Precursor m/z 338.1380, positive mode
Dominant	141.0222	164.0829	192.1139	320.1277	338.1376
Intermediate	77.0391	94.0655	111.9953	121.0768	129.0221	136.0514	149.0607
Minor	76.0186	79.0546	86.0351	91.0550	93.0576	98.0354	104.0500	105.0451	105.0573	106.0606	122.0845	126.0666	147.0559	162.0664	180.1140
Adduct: [M+H]+
Formula: C15H20ClN5O2
Smiles: CCn1c(C2CC(O)C(CNc3ncccc3Cl)C2)n[nH]c1=O
Instrument: Bruker timsTOF Pro 2
Collision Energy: 20/40/60 eV combined
Ccs: 183.5
